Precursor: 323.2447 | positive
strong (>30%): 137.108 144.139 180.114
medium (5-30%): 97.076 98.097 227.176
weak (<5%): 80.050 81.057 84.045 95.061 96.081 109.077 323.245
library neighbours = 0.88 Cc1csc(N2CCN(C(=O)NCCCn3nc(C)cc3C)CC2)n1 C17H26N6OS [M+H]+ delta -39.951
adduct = [M+H]+
neutral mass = 322.2369
formula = C17H30N4O2
fragments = 180.114 C9H14N3O+; 144.139 C8H18NO+; 137.108 C8H13N2+
groups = urea, piperidine, pyrazole
smiles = CCOCC1CCCN(C(=O)NC(C)Cn2nc(C)cc2C)C1
instrument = Bruker timsTOF Pro 2
collision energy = stepped 20/40/60 eV
ccs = 178.6
